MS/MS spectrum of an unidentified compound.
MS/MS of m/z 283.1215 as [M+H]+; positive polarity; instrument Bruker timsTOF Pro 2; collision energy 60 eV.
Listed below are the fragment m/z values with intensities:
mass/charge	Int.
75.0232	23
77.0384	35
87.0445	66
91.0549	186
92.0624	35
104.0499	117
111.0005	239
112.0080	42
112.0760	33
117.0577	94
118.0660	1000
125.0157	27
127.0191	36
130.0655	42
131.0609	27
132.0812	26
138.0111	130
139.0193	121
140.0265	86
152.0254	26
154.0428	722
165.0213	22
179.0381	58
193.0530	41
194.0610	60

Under [M+H]+, neutral M equals 283.1215 - 1.0073 = 282.1142 Da.
A 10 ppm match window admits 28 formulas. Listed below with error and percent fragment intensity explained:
C14H19ClN2O2 +2.5 ppm, 97%
C13H19N2O3P +3.2 ppm, 96%
C12H15FN4O3 +5.0 ppm, 91%
The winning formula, C14H19ClN2O2, shows a +2.5 ppm deviation and RDBE 6.
Fragments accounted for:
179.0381 C9H8ClN2+, loss of C5H12O2
154.0428 C8H9ClN+, loss of C6H11NO2
140.0265 C7H7ClN+, loss of C7H13NO2
138.0111 C7H5ClN+, loss of C7H15NO2
118.0660 C8H8N+, loss of C6H12ClNO2
117.0577 C8H7N+, loss of C6H13ClNO2
111.0005 C6H4Cl+, loss of C8H16N2O2
104.0499 C7H6N+, loss of C7H14ClNO2
87.0445 C4H7O2+, loss of C10H13ClN2
For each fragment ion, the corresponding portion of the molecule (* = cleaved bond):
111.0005 *c1cccc(Cl)c1
87.0445 *CCCC(=O)O
The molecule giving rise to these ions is C1CN(c2cccc(Cl)c2)CCN1CCCC(=O)O (C14H19ClN2O2).
